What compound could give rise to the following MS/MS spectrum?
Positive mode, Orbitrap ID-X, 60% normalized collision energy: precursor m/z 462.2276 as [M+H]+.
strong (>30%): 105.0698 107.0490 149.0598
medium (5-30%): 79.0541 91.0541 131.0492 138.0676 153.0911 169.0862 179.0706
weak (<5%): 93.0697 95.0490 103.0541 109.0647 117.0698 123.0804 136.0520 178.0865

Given [M+H]+, one obtains M = 462.2276 - 1.0073 = 461.2203 Da.
Mass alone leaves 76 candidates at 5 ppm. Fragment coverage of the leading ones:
C28H31NO5 +0.2 ppm, 100%
C18H29F2N7O5 +1.1 ppm, 100%
C21H31N7O3S -1.3 ppm, 100%
Tied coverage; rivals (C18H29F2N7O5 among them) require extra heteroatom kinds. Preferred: C28H31NO5, +0.2 ppm, RDBE 14.
Annotated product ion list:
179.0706 C10H11O3+, loss of C18H21NO2
153.0911 C9H13O2+, loss of C19H19NO3
149.0598 C9H9O2+, loss of C19H23NO3
138.0676 C8H10O2+, loss of C20H22NO3
131.0492 C9H7O+, loss of C19H25NO4
107.0490 C7H7O+, loss of C21H25NO4
105.0698 C8H9+, loss of C20H23NO5
91.0541 C7H7+, loss of C21H25NO5; benzyl/tropylium
79.0541 C6H7+, loss of C22H25NO5
Fragment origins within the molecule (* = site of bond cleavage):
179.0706 *C(=O)c1cc(OC)c(C)c(OC)c1
153.0911 *c1cc(OC)c(C)c(OC)c1
149.0598 *Cc1ccc(CC(=O)O)cc1
131.0492 *Cc1ccc(CC(*)=O)cc1
All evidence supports C28H31NO5 with the connectivity COc1cc(C(=O)N(CCCc2ccccc2)Cc2ccc(CC(=O)O)cc2)cc(OC)c1C.
